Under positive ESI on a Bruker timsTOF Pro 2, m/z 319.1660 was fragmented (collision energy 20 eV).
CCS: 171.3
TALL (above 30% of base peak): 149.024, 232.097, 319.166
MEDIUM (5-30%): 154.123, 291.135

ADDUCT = [M+H]+
NEUTRAL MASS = 318.1580
PRECURSOR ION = C17H23N2O4+
NEUTRAL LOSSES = C2H4 (ethylene) to 291.135, C4H9NO (morpholine) to 232.097
FORMULA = C17H22N2O4
SMILES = CC1C(N2CCOCC2)CCN1C(=O)c1cccc2c1OCO2
NAME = 4-[(2R,3R)-1-(1,3-dioxaindane-4-carbonyl)-2-methylpyrrolidin-3-yl]morpholine
